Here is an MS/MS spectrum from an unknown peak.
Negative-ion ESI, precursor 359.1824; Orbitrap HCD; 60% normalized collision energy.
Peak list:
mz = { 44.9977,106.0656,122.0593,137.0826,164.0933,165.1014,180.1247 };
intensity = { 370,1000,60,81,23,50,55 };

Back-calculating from [M+HCOO]-, 359.1824 - 44.9982 yields a neutral mass of 314.1842 Da.
Candidates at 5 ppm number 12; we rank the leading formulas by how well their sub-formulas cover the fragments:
C16H22N6O -4.2 ppm, 100%
C15H26N2O5 +0.1 ppm, 84%
C16H30N2S2 -2.7 ppm, 84%
Taking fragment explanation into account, C16H22N6O ranks highest (-4.2 ppm; RDBE 9).
Proposed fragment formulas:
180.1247 C8H14N5-, loss of C9H9NO3
165.1014 C7H11N5-, loss of C10H12NO3
137.0826 C6H9N4-, loss of C11H14N2O3
106.0656 C7H8N-, loss of C10H15N5O3
The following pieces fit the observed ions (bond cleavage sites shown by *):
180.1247 *Nc1cnc(N(C)C)nc1N(C)C
106.0656 *Nc1ccccc1C
With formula C16H22N6O, the structure that explains the spectrum is Cc1ccccc1NC(=O)Nc1cnc(N(C)C)nc1N(C)C.
